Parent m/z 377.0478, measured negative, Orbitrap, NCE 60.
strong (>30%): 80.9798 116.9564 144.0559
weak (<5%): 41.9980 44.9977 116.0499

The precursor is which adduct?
[M+HCOO]-
Peak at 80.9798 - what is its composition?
C4HS-
Q: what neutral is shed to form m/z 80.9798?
C12H13ClN4O3
Do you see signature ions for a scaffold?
41.9980 = cyanate
Based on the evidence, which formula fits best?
C15H13ClN4OS
How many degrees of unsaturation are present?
11
Structure, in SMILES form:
O=C(NCCn1ccc(-c2ccncc2)n1)c1ccc(Cl)s1
